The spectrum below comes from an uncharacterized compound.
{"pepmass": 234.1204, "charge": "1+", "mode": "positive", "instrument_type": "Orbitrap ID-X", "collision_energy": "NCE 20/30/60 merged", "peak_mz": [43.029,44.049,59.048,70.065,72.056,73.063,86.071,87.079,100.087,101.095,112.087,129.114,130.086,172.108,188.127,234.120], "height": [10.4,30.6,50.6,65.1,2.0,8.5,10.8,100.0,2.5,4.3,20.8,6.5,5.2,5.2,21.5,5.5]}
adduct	[M+H]+
formula	C7H15N5O4
class	Organic acids and derivatives > Carboxylic acids and derivatives > Amino acids, peptides, and analogues
smiles	COC(=O)C(N)CCCN=C(N)N[N+](=O)[O-]
